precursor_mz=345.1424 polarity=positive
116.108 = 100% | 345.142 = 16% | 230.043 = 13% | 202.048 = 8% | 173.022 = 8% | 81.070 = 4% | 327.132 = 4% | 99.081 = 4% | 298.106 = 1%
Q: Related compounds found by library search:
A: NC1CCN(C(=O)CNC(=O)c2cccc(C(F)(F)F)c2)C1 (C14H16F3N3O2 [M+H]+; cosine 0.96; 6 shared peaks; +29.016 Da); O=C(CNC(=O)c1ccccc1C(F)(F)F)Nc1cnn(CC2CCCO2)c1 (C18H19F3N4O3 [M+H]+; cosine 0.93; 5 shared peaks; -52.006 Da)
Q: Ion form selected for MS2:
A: [M+H]+
Q: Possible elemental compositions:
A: C16H19F3N2O3 (+1.0 ppm), C14H19ClF2N6 (+6.8 ppm), C11H20N8O3S (-8.1 ppm); 70 CHNOPSFCl formulas within 10 ppm
Q: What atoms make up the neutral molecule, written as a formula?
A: C16H19F3N2O3
Q: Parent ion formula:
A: C16H20F3N2O3+
Q: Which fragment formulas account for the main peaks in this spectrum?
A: 230.043 C10H7F3NO2+, 202.048 C9H7F3NO+, 116.108 C6H14NO+
Q: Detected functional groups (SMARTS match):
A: amide, benzene ring, trifluoromethyl
Q: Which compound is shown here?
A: N-[2-(oxolan-2-yl)ethyl]-2-{[4-(trifluoromethyl)phenyl]formamido}acetamide
Q: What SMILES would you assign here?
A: O=C(CNC(=O)c1ccc(C(F)(F)F)cc1)NCCC1CCCO1
Q: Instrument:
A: Bruker timsTOF Pro 2
Q: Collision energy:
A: 20 eV
Q: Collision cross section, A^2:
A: 184.2
